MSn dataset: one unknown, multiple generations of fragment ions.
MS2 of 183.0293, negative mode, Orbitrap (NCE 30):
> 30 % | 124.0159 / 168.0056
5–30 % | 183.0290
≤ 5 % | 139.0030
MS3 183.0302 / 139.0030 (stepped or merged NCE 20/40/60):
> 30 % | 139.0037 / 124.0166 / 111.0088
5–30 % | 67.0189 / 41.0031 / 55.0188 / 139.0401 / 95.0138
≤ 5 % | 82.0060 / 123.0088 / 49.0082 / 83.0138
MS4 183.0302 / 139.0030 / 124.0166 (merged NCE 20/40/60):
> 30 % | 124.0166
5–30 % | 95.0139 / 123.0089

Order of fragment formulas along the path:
C8H7O5-, minus C2H4O gives C6H3O4-
{"adduct": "[M-H]-", "formula": "C8H8O5", "smiles": "COc1ccc(C(=O)O)c(O)c1O", "name": "2,3-Dihydroxy-4-methoxybenzoic acid"}
